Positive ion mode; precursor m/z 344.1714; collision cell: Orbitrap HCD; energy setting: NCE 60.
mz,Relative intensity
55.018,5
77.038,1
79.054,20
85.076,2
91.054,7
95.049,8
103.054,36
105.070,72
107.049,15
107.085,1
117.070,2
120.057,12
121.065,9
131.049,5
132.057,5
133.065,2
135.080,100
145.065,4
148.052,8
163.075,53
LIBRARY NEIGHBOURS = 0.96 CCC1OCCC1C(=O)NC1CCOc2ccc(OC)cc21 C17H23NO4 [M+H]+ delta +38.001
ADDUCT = [M+H]+
CANDIDATE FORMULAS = C17H21N5O3 (-0.9 ppm), C12H22ClN9O (+1.6 ppm), C11H22N9O2P (+2.1 ppm), C14H27F2NO4S (+3.6 ppm), C12H24F3N5OS (-3.6 ppm); 21 CHNOPSFCl formulas within 5 ppm
FORMULA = C17H21N5O3
DIAGNOSTIC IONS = 91.054 = benzyl/tropylium
GROUPS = lactam, methoxy, tertiary amine, benzene ring, piperazine
SMILES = COc1ccc2c(c1)C(n1cc(CN3CCNC(=O)C3)nn1)CCO2
